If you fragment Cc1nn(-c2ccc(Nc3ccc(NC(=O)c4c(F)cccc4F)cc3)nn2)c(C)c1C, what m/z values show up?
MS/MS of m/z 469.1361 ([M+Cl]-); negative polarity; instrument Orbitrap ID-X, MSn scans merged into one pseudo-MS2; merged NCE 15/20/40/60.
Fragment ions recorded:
strong (>30%): 93.014 [C6H2F-] 113.021 [C6H3F2-] 319.131 [C17H15N6O-] 433.159 [C23H19F2N6O-]
medium (5-30%): 109.077 [C6H9N2-] 174.104 209.047 [C11H5N4O-] 229.044
weak (<5%): 157.041 182.036 303.069 [C17H8FN4O-]
